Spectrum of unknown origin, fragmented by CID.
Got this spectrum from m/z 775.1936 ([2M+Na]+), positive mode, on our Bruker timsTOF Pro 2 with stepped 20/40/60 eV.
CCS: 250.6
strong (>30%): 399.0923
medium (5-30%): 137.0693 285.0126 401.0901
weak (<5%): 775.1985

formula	C17H20N4O2S2
smiles	Cc1csc(Sc2ccc(NC(=O)NC3CCCNC3=O)c(C)c2)n1
